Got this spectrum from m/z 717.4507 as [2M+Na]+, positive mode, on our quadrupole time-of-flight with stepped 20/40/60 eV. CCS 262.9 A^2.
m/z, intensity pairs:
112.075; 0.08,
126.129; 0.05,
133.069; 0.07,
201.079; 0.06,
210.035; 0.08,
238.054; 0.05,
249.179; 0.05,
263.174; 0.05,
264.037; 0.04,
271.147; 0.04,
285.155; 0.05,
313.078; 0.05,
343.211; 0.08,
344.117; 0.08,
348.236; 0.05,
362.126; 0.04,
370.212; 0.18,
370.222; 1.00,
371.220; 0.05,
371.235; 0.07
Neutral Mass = 347.2321
Formula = C18H29N5O2
Fragments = 370.222 C18H29N5NaO2+, 112.075 C6H10NO+
Rdbe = 7
Smiles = C(C)(C)(C)NC(=O)N1CCC(NC(=O)c2cncnc2C(C)C)CC1
